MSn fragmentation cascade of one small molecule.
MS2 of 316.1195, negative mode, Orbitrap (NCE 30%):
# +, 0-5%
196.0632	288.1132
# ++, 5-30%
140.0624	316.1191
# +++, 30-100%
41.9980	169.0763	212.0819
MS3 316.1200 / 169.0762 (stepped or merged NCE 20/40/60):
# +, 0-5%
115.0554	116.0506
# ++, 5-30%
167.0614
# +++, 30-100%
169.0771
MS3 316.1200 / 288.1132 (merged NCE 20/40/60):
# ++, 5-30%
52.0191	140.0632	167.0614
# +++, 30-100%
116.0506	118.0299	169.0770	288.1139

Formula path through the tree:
C18H14N5O-, minus C7H5N3O gives C11H9N2-
C18H14N5O-, minus N2 gives C18H14N3O-
Identify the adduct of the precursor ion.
[M-H]-
Elemental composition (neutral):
C18H15N5O
Identify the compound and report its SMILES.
C1Cc2c(n[nH]c2C(=O)NN=Cc2cccnc2)-c2ccccc21
